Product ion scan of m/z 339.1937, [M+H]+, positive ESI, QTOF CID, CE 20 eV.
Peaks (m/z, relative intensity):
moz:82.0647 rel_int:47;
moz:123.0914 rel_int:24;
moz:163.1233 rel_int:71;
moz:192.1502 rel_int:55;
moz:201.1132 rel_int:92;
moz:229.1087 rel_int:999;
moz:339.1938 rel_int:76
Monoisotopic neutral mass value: 338.1855
Which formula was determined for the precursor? C18H23N6O+
Can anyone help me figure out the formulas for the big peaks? 229.1087 C12H13N4O+, 201.1132 C11H13N4+, 192.1502 C11H18N3+, 163.1233 C10H15N2+, 82.0647 C5H8N+
Identify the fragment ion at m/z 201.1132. C11H13N4+
What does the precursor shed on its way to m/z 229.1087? C6H10N2
What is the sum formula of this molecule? C18H22N6O
Total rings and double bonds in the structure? 11
Notes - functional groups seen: tertiary amine; pyridine; pyrrolidine; pyrazole
What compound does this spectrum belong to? 3-(5-{[2-(1,3,5-trimethyl-1H-pyrazol-4-yl)pyrrolidin-1-yl]methyl}-1,2,4-oxadiazol-3-yl)pyridine
Annotation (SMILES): Cc1nn(C)c(C)c1C1CCCN1Cc1nc(-c2cccnc2)no1
